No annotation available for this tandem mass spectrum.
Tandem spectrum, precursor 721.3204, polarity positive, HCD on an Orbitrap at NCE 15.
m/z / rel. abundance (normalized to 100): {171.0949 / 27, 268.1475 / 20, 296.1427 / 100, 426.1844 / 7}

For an [M+H]+ ion, the uncharged species has mass 721.3204 - 1.0073 = 720.3131 Da.
formula_candidates=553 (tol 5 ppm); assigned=C37H48N6O5S2; error=+0.5 ppm; rdbe=17
Observed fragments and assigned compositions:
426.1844 C23H28N3O3S+, loss of C14H21N3O2S
296.1427 C14H22N3O2S+, loss of C23H27N3O3S
268.1475 C13H22N3OS+, loss of C24H27N3O4S
171.0949 C8H15N2S+, loss of C29H34N4O5S
Final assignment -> ritonavir, C37H48N6O5S2, CC(C)c1nc(CN(C)C(=O)NC(C(=O)NC(Cc2ccccc2)CC(O)C(Cc2ccccc2)NC(=O)OCc2cncs2)C(C)C)cs1
